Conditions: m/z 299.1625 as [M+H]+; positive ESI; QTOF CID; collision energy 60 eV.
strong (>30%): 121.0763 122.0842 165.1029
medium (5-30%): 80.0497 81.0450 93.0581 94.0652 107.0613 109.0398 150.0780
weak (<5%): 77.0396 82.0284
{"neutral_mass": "298.1542", "precursor_ion": "C15H19N6O+", "fragments": "165.1029 C9H13N2O+, 122.0842 C7H10N2+, 121.0763 C7H9N2+, 109.0398 C5H5N2O+, 81.0450 C4H5N2+", "formula": "C15H18N6O", "rdbe": "10", "groups": "amide; pyrazole; pyrimidine", "smiles": "Cn1nc(C(C)(C)C)cc1C(=O)Nc1ccnc2ccnn12"}
